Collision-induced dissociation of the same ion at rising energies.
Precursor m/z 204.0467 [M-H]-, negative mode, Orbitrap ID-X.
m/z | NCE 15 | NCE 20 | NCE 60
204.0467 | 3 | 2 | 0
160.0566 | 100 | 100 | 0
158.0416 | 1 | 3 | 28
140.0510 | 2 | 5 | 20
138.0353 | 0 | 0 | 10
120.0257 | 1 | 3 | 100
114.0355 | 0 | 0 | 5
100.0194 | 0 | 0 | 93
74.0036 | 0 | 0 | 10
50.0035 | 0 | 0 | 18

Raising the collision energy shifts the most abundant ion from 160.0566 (C10H7FN-) to 120.0257 (C7H3FN-).
- What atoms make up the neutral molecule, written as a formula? C11H8FNO2
- 2D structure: N#Cc1cc(F)cc(C2(C(=O)O)CC2)c1
